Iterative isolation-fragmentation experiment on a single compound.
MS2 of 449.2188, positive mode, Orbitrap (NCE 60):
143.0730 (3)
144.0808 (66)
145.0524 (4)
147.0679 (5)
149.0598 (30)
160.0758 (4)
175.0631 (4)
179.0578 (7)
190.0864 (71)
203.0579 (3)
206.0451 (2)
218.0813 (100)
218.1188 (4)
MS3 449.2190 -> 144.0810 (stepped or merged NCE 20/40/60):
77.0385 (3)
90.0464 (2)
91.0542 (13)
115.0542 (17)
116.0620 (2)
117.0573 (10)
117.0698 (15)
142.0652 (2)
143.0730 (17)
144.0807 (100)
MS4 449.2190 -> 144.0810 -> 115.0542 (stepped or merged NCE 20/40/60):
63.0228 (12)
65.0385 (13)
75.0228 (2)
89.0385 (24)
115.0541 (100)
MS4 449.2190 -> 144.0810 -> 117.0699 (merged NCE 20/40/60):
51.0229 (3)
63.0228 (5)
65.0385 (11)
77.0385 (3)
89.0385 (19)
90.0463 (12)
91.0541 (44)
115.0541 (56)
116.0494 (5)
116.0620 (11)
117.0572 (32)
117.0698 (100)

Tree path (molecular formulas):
C25H29N4O4+ -(C15H19N3O4)-> C10H10N+ -(CH3N)-> C9H7+
C25H29N4O4+ -(C15H19N3O4)-> C10H10N+ -(CHN)-> C9H9+
Q: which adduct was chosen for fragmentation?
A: [M+H]+
Q: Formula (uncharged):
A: C25H28N4O4
Q: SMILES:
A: COc1ccc(OC)c2c1cc(C(=O)NC(C)C(=O)NCCc1c[nH]c3ccccc13)n2C
